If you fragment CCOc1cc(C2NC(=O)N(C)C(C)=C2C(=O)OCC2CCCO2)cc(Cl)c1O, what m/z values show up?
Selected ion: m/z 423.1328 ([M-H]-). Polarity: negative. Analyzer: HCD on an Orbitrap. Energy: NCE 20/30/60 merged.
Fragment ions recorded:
Intense at m/z 380.126 [C19H23ClNO5-]	351.086.
Moderate at m/z 423.132 [C20H24ClN2O6-]	352.094 [C17H19ClNO5-]	222.031 [C11H9ClNO2-]	186.055	170.000 [C7H5ClNO2-]	141.982 [C6H3ClO2-].
Faint at m/z 250.025	240.066 [C14H10NO3-]	158.060 [C10H8NO-]	154.989 [C7H4ClO2-].
